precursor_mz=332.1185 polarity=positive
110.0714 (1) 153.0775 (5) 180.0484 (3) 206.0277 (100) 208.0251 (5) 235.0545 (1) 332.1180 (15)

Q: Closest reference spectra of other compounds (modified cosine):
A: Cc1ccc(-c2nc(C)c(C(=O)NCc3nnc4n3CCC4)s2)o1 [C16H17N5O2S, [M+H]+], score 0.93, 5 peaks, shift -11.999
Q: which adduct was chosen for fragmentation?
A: [M+H]+
Q: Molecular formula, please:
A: C15H17N5O2S
Q: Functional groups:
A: amide; furan; thiazole
Q: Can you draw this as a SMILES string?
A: C(NC(=O)c1sc(-c2ccc(C)o2)nc1C)c1nncn1CC
Q: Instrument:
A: Bruker timsTOF Pro 2
Q: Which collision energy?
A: 20 eV
Q: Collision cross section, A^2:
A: 185.0
